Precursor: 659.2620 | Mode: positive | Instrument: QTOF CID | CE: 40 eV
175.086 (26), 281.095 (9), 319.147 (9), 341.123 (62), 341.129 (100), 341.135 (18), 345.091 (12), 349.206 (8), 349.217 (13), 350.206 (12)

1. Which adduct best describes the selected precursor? [2M+Na]+
2. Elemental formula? C20H18N2O2
3. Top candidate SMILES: O=C(NCCc1cccnc1)c1ccc(Oc2ccccc2)cc1
